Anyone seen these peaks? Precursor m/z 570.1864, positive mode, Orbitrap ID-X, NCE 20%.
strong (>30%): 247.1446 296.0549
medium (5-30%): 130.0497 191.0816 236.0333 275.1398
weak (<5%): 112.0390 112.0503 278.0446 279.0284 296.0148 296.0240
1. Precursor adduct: [M+H]+
2. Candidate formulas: C25H28FN9O2S2 (0.0 ppm), C30H22F3N7O2 (+0.7 ppm), C26H27F4N3O7 (+1.1 ppm); 287 CHNOPSFCl formulas within 5 ppm
3. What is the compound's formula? C26H27F4N3O7
4. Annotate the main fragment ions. 247.1446 C14H19N2O2+; 236.0333 C9H6F4NO2+; 130.0497 C5H8NO3+
5. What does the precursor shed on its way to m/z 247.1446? C12H9F4NO5
6. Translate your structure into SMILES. C(CC(=O)O)(NC(=O)C(C)NC(=O)C(=O)Nc1ccccc1C(C)(C)C)C(=O)COc1c(F)c(F)cc(F)c1F
7. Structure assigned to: Emricasan
